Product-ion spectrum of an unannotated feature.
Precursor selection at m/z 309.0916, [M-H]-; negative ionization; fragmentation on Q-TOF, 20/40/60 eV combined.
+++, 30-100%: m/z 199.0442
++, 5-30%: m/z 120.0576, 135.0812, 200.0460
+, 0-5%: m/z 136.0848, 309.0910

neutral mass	310.0987
precursor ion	C14H17N2O4S-
fragments	199.0442 C9H11O3S-, 135.0812 C9H11O-, 120.0576 C8H8O-
formula	C14H18N2O4S
rdbe	7
smiles	COc1c(C)cc(C)cc1S(=O)(=O)Nc1c(C)noc1C
name	N-(3,5-dimethyl-1,2-oxazol-4-yl)-2-methoxy-3,5-dimethylbenzene-1-sulfonamide
